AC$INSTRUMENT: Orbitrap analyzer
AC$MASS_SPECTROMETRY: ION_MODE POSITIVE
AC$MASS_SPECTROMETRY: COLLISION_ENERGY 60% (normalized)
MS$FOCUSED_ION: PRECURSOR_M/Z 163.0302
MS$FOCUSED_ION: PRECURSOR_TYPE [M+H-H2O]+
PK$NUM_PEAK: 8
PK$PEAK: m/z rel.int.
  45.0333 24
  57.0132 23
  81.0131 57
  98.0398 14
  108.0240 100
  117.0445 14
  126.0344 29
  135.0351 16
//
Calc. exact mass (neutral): 180.0335
Assign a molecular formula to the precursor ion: C8H4FN2O+
Main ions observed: 135.0351 C7H4FN2+
Which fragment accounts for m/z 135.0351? C7H4FN2+
What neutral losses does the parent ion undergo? CO (carbon monoxide) to 135.0351
Which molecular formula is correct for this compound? C8H5FN2O2
RDB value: 7
What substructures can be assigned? carboxylic acid, benzene ring, imidazole, aryl fluoride
Candidate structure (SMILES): O=C(O)c1cc(F)cc2[nH]cnc12
